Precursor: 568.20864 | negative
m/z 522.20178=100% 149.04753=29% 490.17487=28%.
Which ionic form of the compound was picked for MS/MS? [M+HCOO]-. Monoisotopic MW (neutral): 523.2107. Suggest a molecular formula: C31H29N3O5. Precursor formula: C32H30N3O7-. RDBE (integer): 19. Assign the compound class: Organoheterocyclic compounds > Diazanaphthalenes > Benzodiazines. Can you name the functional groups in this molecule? amide; lactam; phenol; methoxy; aniline nitrogen; benzene ring. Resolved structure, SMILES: COc1ccc(C2Nc3cccc(O)c3C(=O)N2Cc2ccccc2)cc1COc1ccc(NC(C)=O)cc1. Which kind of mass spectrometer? Orbitrap ID-X. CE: NCE 20.
